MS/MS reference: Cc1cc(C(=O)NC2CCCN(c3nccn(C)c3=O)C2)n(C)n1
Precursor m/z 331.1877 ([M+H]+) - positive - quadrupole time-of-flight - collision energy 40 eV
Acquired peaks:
123.056 | 0.870 [C6H7N2O+]
126.067 | 0.076 [C5H8N3O+]
138.067 | 0.556 [C6H8N3O+]
151.087 | 0.081 [C8H11N2O+]
163.086 | 0.074 [C9H11N2O+]
164.083 | 0.745 [C8H10N3O+]
192.114 | 1.000 [C10H14N3O+]
206.129 | 0.196 [C11H16N3O+]
